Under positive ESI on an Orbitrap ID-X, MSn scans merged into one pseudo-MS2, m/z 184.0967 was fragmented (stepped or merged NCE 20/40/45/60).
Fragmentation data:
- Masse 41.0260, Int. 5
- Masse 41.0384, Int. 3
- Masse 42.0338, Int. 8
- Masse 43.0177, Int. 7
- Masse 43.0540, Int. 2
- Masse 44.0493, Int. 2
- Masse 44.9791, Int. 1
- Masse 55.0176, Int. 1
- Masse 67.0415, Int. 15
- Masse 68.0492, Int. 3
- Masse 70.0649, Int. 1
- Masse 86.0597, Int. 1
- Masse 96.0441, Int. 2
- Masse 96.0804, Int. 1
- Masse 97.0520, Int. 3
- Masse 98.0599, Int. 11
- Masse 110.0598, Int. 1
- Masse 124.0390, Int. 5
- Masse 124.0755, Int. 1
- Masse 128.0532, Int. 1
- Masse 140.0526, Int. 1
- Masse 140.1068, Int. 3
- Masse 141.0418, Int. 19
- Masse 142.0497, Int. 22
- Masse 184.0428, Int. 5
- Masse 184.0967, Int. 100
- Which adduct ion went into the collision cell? [M+H]+
- Neutral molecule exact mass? 183.0895
- Which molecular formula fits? C9H13NO3
- Total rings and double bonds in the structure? 4
- Output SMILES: OC(=O)c1oc(CC(C)C)nc1C
